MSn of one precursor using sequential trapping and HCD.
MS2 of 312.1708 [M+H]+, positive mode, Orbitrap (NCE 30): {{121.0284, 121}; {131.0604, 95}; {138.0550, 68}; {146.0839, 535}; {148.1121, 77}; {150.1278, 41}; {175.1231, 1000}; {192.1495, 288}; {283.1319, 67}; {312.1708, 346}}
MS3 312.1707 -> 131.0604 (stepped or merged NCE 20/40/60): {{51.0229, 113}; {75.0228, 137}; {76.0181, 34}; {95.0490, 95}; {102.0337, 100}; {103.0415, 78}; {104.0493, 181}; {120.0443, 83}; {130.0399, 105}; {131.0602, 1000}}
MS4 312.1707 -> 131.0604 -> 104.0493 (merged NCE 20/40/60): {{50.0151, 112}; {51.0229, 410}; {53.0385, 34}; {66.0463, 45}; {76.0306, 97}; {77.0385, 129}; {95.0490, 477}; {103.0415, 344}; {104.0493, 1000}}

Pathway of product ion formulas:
C18H22N3O2+ -(C10H15NO2)-> C8H7N2+ -(CHN)-> C7H6N+
- Which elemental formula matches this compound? C18H21N3O2
- Class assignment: Benzenoids > Benzene and substituted derivatives > Benzoic acids and derivatives
- SMILES: CCN(CC)c1ccc(C=NNC(=O)c2ccc(O)cc2)cc1
